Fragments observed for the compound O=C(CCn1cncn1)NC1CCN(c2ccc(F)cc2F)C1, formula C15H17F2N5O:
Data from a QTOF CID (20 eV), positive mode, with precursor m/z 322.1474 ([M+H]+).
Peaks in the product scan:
high (above 30% of base peak): m/z 253.115 322.148
mid (5-30%): m/z 182.078
low (below 5%): m/z 124.051
